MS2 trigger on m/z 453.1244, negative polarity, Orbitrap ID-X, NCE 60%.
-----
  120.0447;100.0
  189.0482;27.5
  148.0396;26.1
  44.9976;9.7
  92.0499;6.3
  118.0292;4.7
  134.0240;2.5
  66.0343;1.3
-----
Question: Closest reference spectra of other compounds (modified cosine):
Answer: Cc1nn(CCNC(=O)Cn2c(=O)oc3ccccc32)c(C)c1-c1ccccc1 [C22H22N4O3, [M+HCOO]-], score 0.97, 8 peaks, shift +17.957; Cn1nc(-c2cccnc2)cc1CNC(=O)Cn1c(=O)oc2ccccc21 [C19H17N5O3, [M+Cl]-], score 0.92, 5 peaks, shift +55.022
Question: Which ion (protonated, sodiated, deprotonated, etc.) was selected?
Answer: [M+HCOO]-
Question: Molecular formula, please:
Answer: C21H20N4O3S
Question: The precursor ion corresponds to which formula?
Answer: C22H21N4O5S-
Question: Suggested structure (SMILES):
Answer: c1csc(-c2cc(C3CC3)n(CCNC(=O)Cn3c(=O)oc4ccccc43)n2)c1
